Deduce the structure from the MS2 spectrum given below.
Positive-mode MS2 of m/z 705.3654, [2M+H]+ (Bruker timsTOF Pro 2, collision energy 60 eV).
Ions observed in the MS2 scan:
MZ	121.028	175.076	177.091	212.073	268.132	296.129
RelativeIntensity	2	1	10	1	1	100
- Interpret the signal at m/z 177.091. C11H13O2+
- Formula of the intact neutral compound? C21H24N2O3
- Number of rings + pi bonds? 11
- Structure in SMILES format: CC(C)COc1ccc(C(=O)Nc2cccc(C(=O)NC3CC3)c2)cc1
- Name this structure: N-[3-(cyclopropylcarbamoyl)phenyl]-4-(2-methylpropoxy)benzamide
